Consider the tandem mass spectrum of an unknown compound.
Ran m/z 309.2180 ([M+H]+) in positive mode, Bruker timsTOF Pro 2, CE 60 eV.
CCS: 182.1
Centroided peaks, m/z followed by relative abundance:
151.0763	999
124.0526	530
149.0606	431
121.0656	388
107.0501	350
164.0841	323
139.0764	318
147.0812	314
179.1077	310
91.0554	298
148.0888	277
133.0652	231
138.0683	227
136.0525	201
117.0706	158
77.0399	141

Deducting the [M+H]+ adduct from the precursor gives 309.2180 - 1.0073 = 308.2107 Da.
Tolerance 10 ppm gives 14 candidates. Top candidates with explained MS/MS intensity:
C10H28N8OS +0.1 ppm, 35%
C17H28N2O3 +2.4 ppm, 92%
C12H29ClN6O +5.1 ppm, 51%
C11H29N6O2P +5.7 ppm, 36%
C10H25FN8O2 +7.4 ppm, 37%
The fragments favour C17H28N2O3 (+2.4 ppm; RDBE 5).
Consistent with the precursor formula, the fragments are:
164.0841 C10H12O2+, loss of C7H17N2O
139.0764 C8H11O2+, loss of C9H18N2O
124.0526 C7H8O2+, loss of C10H21N2O
121.0656 C8H9O+, loss of C9H20N2O2
107.0501 C7H7O+, loss of C10H22N2O2
Likely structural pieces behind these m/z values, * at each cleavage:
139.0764 *c1ccc(OC)c(OC)c1
ID: CCCC(N)CNC(=O)C(C)(C)c1ccc(OC)c(OC)c1  FORMULA: C17H28N2O3
